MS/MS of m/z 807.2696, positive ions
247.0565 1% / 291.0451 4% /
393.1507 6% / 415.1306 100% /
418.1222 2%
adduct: [2M+Na]+
formula: C19H24N2O5S
rdbe: 9
smiles: COCc1nc(OC)c2c(C)c(C(=O)OC3C4CCOC4C3(C)C)sc2n1
instrument: Bruker timsTOF Pro 2
collision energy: 20/40/60 eV combined
ccs: 265.8
